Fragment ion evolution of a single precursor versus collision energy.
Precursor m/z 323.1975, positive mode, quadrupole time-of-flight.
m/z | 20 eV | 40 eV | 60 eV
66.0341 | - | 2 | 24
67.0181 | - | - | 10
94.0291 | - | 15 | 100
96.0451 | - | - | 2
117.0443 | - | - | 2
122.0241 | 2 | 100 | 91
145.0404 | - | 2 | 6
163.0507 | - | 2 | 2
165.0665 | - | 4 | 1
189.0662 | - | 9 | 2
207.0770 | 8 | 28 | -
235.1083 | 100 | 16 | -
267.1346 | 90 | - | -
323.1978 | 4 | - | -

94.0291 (C5H4NO+) becomes the base peak at high energy, while 235.1083 (C12H15N2O3+) holds that role at low energy.
1. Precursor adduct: [M+H]+
2. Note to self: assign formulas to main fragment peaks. 267.1346 C13H19N2O4+; 235.1083 C12H15N2O3+; 207.0770 C10H11N2O3+; 122.0241 C6H4NO2+; 94.0291 C5H4NO+; 67.0181 C4H3O+; 66.0341 C4H4N+
3. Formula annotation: C17H26N2O4
4. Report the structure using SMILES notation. CCC(C)Oc1cc(C(=O)N2CCOCC2CCOC)ccn1
